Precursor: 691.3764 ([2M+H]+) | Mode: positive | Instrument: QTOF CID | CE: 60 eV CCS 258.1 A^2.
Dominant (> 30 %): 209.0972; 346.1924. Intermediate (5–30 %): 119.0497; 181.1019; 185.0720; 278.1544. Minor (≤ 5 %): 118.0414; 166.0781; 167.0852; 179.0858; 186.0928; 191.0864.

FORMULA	C22H23N3O
SMILES	O=C(c1cccc(Cn2ccnc2)c1)N1CCCC1Cc1ccccc1
